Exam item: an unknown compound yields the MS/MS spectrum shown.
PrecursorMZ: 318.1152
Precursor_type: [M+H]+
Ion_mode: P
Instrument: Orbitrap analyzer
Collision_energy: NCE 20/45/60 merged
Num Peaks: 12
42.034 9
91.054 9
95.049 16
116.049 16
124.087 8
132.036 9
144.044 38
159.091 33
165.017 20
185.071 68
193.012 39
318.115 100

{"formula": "C15H13F2N5O", "smiles": "Cc1nn(-c2ccccc2)cc1C(=O)Nc1cnn(C(F)F)c1", "name": "N-[1-(difluoromethyl)-1H-pyrazol-4-yl]-3-methyl-1-phenyl-1H-pyrazole-4-carboxamide"}
